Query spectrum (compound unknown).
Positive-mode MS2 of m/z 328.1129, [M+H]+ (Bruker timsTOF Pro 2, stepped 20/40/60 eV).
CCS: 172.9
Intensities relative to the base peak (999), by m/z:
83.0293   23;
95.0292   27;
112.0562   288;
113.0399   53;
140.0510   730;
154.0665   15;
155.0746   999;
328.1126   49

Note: [M+H]+ assumed; M = 328.1129 - 1.0073 = 327.1056 Da.
Even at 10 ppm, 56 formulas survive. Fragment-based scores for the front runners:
C12H12F3N7O +0.2 ppm, 100%
C14H15F6NO -0.5 ppm, 100%
C14H18FN3O3S +1.0 ppm, 100%
C17H14F5N +3.0 ppm, 100%
C15H11F2N7 +3.7 ppm, 100%
Same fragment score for C14H18FN3O3S and C17H14F5N; reported formula C14H18FN3O3S (error +1.0 ppm, RDBE 7).
Breaking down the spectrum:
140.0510 C7H7FNO+, loss of C7H12N2O2S
113.0399 C6H6FO+, loss of C8H13N3O2S
112.0562 C6H7FN+, loss of C8H12N2O3S
Structural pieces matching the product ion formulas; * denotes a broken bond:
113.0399 *Oc1cc(F)ccc1*
Here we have N-(4-fluoro-2-methoxyphenyl)-N-methyl-1-(propan-2-yl)-1H-imidazole-4-sulfonamide, C14H18FN3O3S, whose SMILES is O(C)c1cc(F)ccc1N(C)S(=O)(=O)c1cn(C(C)C)cn1.
